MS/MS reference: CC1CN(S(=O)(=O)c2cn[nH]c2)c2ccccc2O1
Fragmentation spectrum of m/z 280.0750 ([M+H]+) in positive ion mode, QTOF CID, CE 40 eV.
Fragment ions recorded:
strong (>30%): 120.0451 [C7H6NO+] 120.0815 [C8H10N+] 133.0075 [C3H5N2O2S+] 133.0533 [C8H7NO+] 148.0768 [C9H10NO+]
medium (5-30%): 69.0453 [C3H5N2+] 77.0397 [C6H5+] 93.0334 [C6H5O+] 103.0550 [C8H7+] 105.0580 [C7H7N+] 114.9963 [C3H3N2OS+] 121.0653 [C8H9O+] 130.0656 [C9H8N+] 131.0498 [C9H7O+]
weak (<5%): 93.0703 [C7H9+] 104.0502 [C7H6N+] 106.0655 [C7H8N+] 118.0661 [C8H8N+] 155.0606 172.0885
